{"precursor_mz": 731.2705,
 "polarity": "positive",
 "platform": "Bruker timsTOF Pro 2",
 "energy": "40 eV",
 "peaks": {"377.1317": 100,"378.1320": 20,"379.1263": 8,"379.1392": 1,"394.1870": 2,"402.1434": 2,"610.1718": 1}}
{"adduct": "[2M+Na]+", "neutral_mass": "354.1413", "formula": "C17H23FN2O3S", "rdbe": "7"}
